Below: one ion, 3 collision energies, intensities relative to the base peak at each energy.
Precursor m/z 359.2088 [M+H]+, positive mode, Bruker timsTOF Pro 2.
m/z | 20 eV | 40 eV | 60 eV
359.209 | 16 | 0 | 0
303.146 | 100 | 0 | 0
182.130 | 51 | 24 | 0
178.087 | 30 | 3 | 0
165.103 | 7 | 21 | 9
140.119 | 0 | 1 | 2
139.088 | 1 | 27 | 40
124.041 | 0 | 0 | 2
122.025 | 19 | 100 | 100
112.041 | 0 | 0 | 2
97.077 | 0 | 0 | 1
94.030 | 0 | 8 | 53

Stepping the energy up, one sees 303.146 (C15H19N4O3+) lose its lead to 122.025 (C6H4NO2+).
1. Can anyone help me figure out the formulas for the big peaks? 303.146 C15H19N4O3+, 182.130 C9H16N3O+, 178.087 C10H12NO2+, 165.103 C9H13N2O+, 139.088 C7H11N2O+, 122.025 C6H4NO2+, 94.030 C5H4NO+
2. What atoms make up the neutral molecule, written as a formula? C19H26N4O3
3. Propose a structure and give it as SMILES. Cc1nnc(C2CCCN(C(=O)c3cccnc3OCC(C)C)C2C)o1
4. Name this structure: 3-[(2S,3S)-2-methyl-3-(5-methyl-1,3,4-oxadiazol-2-yl)piperidine-1-carbonyl]-2-(2-methylpropoxy)pyridine
